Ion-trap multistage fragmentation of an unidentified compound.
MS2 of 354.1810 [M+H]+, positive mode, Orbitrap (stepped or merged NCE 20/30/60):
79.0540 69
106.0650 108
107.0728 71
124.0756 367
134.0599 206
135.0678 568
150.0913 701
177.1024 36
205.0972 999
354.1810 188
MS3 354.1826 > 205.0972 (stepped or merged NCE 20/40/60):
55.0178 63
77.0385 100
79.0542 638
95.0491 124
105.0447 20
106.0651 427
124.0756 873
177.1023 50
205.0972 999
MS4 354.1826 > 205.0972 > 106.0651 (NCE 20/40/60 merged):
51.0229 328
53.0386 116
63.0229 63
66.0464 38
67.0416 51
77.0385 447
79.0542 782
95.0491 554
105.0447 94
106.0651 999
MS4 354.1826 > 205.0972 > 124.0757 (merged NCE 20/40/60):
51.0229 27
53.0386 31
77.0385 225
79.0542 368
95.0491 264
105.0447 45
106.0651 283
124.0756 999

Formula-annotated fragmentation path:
C20H24N3O3+ -(C9H11NO)-> C11H13N2O2+ -(C4H5NO2)-> C7H8N+
FORMULA: C20H23N3O3
SMILES: COc1ccc(C)cc1N1CC(C(=O)NCc2cccc(C)n2)CC1=O
